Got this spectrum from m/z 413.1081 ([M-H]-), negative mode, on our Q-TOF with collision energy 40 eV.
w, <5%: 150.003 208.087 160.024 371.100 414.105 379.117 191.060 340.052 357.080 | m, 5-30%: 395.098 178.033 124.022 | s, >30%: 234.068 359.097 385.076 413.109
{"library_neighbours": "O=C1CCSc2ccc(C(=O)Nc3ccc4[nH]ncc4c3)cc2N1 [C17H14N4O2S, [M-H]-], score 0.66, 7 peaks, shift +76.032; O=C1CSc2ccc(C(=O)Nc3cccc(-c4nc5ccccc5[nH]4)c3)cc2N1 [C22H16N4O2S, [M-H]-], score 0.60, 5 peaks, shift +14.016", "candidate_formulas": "C23H18N4O2S (+0.8 ppm), C19H23FO7S (+1.3 ppm), C14H24ClFN4O5S (+3.3 ppm); 226 CHNOPSFCl formulas within 10 ppm", "formula": "C23H18N4O2S", "fragments": "385.076 C21H13N4O2S-; 359.097 C20H15N4OS-; 234.068 C14H8N3O-", "neutral_losses": "C2H4 (ethylene) to 385.076", "smiles": "O=C1CCSc2ccc(C(=O)Nc3cccc(-c4nc5ccccc5[nH]4)c3)cc2N1"}
